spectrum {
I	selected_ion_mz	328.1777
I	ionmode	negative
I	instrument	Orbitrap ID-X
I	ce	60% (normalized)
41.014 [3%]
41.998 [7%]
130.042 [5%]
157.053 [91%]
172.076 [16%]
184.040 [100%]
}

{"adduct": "[M-H]-", "formula": "C17H23N5O2", "diagnostic_ions": "41.998 = cyanate", "smiles": "C(CCC(N)C(=O)Nc1cc(OC)c2ccccc2c1)N=C(N)N", "name": "H-Arg-4MbetaNA"}
